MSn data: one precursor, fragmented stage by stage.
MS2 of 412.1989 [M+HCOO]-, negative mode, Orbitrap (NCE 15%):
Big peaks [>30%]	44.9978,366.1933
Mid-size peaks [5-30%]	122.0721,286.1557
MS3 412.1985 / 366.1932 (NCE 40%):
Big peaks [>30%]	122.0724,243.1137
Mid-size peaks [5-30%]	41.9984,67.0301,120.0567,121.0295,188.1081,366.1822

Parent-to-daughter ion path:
C21H26N5O4-, minus CH2O2 gives C20H24N5O2-
Identify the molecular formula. C20H25N5O2
Predicted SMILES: n1cc2n(c1)CCN(C(=O)NCc1ccc(C(=O)N3CCCCC3)cc1)C2
